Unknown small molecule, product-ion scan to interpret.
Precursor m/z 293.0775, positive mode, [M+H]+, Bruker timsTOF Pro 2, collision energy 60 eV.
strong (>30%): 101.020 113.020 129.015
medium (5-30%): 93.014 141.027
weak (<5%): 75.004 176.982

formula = C11H14F2N2O3S
smiles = CN(C)C(=O)CN(C)S(=O)(=O)c1c(F)cccc1F
name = N,N-dimethyl-2-(N-methyl-2,6-difluorobenzenesulfonamido)acetamide
